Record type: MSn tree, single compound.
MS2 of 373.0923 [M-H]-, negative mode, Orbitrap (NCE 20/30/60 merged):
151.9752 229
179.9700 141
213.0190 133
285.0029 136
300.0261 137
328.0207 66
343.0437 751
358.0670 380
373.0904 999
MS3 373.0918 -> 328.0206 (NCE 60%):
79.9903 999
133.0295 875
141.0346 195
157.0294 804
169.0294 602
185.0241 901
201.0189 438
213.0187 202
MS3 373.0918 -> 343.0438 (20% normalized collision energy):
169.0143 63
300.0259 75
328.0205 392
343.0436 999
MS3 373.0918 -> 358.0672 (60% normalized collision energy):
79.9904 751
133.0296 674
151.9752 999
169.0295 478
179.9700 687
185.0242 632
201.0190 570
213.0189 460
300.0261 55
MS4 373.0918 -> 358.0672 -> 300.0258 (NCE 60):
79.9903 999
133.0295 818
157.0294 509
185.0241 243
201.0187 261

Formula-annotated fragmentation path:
C19H17O8- -(C3H9)-> C16H8O8-
C19H17O8- -(C2H6)-> C17H11O8-
C19H17O8- -(CH3)-> C18H14O8- -(C3H6O)-> C15H8O7-
Neutral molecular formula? C19H18O8
Class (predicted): Flavonoids / O-methylated flavonoids
SMILES: COc1cccc(O)c1-c1cc(=O)c2c(O)c(OC)c(OC)c(OC)c2o1
Name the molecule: Skullcapflavone II
